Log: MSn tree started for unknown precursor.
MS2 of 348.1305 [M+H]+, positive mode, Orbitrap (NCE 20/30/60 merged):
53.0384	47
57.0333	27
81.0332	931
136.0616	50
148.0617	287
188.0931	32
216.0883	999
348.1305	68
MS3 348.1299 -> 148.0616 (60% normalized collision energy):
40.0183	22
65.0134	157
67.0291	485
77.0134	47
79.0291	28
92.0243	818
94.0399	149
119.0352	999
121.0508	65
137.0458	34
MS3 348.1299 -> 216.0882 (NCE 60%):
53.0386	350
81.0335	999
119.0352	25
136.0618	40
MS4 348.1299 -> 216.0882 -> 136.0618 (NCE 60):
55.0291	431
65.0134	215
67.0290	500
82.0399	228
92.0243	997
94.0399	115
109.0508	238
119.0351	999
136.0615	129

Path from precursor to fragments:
C15H18N5O5+ -(C9H12O5)-> C6H6N5+
C15H18N5O5+ -(C5H8O4)-> C10H10N5O+ -(C5H4O)-> C5H6N5+
Question: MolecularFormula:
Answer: C15H17N5O5
Question: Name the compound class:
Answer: Nucleosides, nucleotides, and analogues / Purine nucleosides
Question: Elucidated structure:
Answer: OCC1OC(n2cnc3c(NCc4ccco4)ncnc32)C(O)C1O
Question: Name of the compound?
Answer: Kinetin riboside
Question: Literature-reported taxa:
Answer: Cocos nucifera
